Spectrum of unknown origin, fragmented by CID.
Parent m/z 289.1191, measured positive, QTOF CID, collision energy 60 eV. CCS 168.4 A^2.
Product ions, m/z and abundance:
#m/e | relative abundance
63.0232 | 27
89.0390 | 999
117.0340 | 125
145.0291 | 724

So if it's [M+H]+, the molecule itself is 289.1191 - 1.0073 = 288.1118 Da.
38 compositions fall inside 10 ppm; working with C15H16N2O4 (+2.8 ppm; RDBE 9).
Major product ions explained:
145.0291 C9H5O2+, loss of C6H12N2O2
117.0340 C8H5O+, loss of C7H12N2O3
89.0390 C7H5+, loss of C8H12N2O4
Proposed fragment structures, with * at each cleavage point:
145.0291 *C(=O)c1coc2ccccc12
117.0340 *c1coc2ccccc12
The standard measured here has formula C15H16N2O4 and structure O=C(CO)N1CCN(C(=O)c2coc3ccccc23)CC1.
